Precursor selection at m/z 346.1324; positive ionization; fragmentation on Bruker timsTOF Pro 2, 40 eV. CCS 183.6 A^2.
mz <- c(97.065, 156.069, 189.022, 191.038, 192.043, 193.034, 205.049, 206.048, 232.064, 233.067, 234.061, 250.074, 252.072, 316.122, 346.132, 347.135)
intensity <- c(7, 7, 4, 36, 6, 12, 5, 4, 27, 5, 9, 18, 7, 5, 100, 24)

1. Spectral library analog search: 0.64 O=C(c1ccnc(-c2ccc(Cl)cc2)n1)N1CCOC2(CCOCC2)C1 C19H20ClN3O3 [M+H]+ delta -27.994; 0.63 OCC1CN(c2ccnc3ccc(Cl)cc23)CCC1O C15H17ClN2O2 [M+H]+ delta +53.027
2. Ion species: [M+H]+
3. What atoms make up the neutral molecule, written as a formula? C18H20ClN3O2
4. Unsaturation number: 10
5. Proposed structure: Clc1ccccc1-c1ccc(N2CCOC3(CCOCC3)C2)nn1
